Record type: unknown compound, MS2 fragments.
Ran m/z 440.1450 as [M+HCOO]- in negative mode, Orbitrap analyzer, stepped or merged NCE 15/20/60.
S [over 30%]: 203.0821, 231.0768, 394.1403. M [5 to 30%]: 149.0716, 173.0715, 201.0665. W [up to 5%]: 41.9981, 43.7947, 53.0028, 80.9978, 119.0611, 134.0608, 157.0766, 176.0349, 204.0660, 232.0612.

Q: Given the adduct [M+HCOO]-, what is the neutral mass? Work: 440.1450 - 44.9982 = 395.1468 Da.
Within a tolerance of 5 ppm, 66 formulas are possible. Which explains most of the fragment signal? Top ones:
C14H18FN9O4 +0.6 ppm, 65%
C11H19F2N9O5 -2.3 ppm, 78%
C19H23F2N3O2S -2.8 ppm, 99%
C9H28Cl2N9O2P -3.2 ppm, 81%
C21H21N3O5 -3.3 ppm, 99%
Rather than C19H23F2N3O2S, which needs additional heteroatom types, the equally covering C21H21N3O5 is selected (-3.3 ppm, RDBE 13).
Proposed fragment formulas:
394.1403 C21H20N3O5-, loss of formic acid from the adduct (CH2O2)
231.0768 C12H11N2O3-, loss of C10H11NO4
203.0821 C11H11N2O2-, loss of C11H11NO5
201.0665 C11H9N2O2-, loss of C11H13NO5
176.0349 C9H6NO3-, loss of C13H16N2O4
173.0715 C10H9N2O-, loss of C12H13NO6
157.0766 C10H9N2-, loss of C12H13NO7
149.0716 C8H9N2O-, loss of C14H13NO6
53.0028 C3HO-, loss of C19H21N3O6
Rough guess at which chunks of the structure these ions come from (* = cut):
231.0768 *C(=O)CC(*)C(=O)Nc1cnc2c(c1)COCC2
176.0349 *C(=O)N(*)c1ccc2c(c1)OCCO2
149.0716 *Nc1cnc2c(c1)COCC2
Confirmed: O=C(Nc1cnc2c(c1)COCC2)C1CC(=O)N(c2ccc3c(c2)OCCO3)C1 (C21H21N3O5).
